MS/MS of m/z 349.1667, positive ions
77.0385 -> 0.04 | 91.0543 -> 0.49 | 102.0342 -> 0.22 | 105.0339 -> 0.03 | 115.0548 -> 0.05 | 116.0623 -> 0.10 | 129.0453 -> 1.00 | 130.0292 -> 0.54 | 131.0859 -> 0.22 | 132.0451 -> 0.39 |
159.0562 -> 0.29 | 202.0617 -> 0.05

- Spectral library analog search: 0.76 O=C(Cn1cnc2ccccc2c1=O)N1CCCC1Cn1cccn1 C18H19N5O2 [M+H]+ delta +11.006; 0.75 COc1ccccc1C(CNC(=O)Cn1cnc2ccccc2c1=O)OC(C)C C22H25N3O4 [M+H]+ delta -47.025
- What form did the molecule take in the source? [M+H]+
- Which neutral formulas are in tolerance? C20H20N4O2 (+2.3 ppm), C19H25ClN2O2 (-3.0 ppm), C11H23F3N4O5 (-7.6 ppm), C9H26ClFN8OS (-8.2 ppm), C18H30Cl2O2 (-8.2 ppm); 61 CHNOPSFCl formulas within 10 ppm
- What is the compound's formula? C20H20N4O2
- Can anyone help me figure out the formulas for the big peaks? 130.0292 C8H4NO+; 129.0453 C8H5N2+; 91.0543 C7H7+
- Enter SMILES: O=C(NCc1nc2ccccc2c(=O)[nH]1)N1CCC(c2ccccc2)C1
- What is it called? N-[(4-oxo-3,4-dihydroquinazolin-2-yl)methyl]-3-phenylpyrrolidine-1-carboxamide
- Instrument: Bruker timsTOF Pro 2
- Collision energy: 60 eV
- Collision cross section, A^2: 189.7
